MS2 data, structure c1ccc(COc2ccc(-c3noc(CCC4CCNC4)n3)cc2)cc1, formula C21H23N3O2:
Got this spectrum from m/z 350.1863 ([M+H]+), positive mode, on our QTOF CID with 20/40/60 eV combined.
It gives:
ProductMz: 67.0413, 80.0491, 82.0648, 91.0543, 108.0809, 126.0918, 225.1027, 259.1323, 350.1877
Abund: 4, 5, 100, 15, 2, 64, 3, 3, 55
Ion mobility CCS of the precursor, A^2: 194.8
